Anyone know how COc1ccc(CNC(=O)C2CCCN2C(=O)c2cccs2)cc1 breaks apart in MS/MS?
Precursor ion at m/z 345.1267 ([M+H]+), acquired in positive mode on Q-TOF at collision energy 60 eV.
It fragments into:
77.0386 20
78.0462 17
91.0540 18
98.0955 3
106.0423 5
110.9899 92
121.0649 100
130.0642 2
157.0757 9
Collision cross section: 184.4
